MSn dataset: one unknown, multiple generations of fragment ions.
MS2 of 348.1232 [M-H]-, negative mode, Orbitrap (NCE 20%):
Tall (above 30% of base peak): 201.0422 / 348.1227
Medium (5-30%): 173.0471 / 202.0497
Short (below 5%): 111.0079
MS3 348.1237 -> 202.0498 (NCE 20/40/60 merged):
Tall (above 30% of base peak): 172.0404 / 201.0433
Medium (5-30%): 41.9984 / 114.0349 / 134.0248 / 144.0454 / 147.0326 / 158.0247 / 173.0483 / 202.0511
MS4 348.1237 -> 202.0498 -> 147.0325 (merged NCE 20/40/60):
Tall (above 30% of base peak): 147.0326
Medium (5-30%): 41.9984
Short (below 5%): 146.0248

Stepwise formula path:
C21H18NO4- -(C10H10O)-> C11H8NO3-
Molecular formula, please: C21H19NO4
Best-matching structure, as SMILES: Cc1ccc(C(=O)C(C)Oc2cccc(NC(=O)c3ccco3)c2)cc1
